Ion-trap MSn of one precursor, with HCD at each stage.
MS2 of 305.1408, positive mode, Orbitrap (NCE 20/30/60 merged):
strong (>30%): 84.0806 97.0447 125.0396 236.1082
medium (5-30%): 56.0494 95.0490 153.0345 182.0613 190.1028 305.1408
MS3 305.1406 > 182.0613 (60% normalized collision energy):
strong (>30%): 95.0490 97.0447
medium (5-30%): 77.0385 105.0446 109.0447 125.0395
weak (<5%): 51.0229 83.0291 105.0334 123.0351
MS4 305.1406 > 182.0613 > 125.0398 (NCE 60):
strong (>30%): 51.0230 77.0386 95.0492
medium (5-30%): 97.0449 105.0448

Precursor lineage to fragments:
C15H18FN4O2+ -(C6H9N3)-> C9H9FNO2+ -(C2H3NO)-> C7H6FO+
Adduct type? [M+H]+
Suggest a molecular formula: C15H17FN4O2
SMILES: O=C(O)C(c1ccccc1F)N1CCCC(n2cncn2)C1
